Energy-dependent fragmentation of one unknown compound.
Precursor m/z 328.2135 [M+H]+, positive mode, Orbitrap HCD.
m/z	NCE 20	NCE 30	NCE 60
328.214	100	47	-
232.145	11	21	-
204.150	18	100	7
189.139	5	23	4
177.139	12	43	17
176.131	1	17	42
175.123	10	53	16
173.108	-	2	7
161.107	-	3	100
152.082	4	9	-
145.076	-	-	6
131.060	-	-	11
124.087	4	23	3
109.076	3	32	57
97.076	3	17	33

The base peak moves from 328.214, C18H26N5O+, at the lowest energy to 161.107, C10H13N2+, at the highest.
Question: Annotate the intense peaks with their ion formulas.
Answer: 232.145 C13H18N3O+, 204.150 C12H18N3+, 177.139 C11H17N2+, 176.131 C11H16N2+, 175.123 C11H15N2+, 161.107 C10H13N2+, 131.060 C8H7N2+, 124.087 C6H10N3+
Question: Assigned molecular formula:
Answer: C18H25N5O
Question: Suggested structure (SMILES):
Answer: CCN(CC)c1ccc(C=NNC(=O)Cn2nc(C)cc2C)cc1
Question: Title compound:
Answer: N'-[4-(diethylamino)benzylidene]-2-(3,5-dimethyl-1H-pyrazol-1-yl)acetohydrazide
